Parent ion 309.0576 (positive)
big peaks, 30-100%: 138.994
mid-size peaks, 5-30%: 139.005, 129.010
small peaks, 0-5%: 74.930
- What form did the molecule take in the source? [M+H]+
- Possible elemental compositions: C9H16Cl2F2N2O3 (-0.9 ppm), C13H13ClN4OS (+1.5 ppm), C16H6F2N4O (-2.1 ppm), C8H8ClF3N8 (-3.0 ppm), C9H12N2O10 (+3.7 ppm); 40 CHNOPSFCl formulas within 5 ppm
- Which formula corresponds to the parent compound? C13H13ClN4OS
- Name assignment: 8-(4-chlorobenzoyl)-5,6,7,8-tetrahydro[1,2,4]triazolo[4,3-a]pyrimidin-3-yl methyl sulfide
- Candidate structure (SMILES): CSc1nnc2n1CCCN2C(=O)c1ccc(Cl)cc1
- Instrument: Orbitrap ID-X
- Energy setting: NCE 60%
